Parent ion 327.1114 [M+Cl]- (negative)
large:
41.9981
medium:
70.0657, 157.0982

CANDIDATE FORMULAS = C15H20N2O4 (-1.1 ppm), C15H26ClFS (-2.7 ppm), C16H21FN2S (+3.6 ppm), C12H21FN2O5 (-5.0 ppm); 12 CHNOPSFCl formulas within 5 ppm
FORMULA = C15H20N2O4
DIAGNOSTIC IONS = 41.9981 = cyanate
SMILES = O1C(C)CC(NC(=O)NCc2cccc(C(=O)O)c2)C1C
INSTRUMENT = Orbitrap ID-X
COLLISION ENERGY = NCE 60%
